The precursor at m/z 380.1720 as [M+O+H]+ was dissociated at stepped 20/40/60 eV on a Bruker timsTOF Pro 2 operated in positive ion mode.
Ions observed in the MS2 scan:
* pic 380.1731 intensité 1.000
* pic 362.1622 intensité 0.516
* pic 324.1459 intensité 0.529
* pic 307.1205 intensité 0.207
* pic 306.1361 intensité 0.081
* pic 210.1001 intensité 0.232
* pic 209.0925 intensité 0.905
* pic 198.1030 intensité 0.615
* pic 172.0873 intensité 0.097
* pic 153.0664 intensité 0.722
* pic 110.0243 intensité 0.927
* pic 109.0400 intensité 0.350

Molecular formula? C20H21N5O2
Structure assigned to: 1-(5-methyl-1,3-oxazole-4-carbonyl)-4-(6-phenylpyridazin-3-yl)-1,4-diazepane
Structure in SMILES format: Cc1ocnc1C(=O)N1CCCN(c2ccc(-c3ccccc3)nn2)CC1
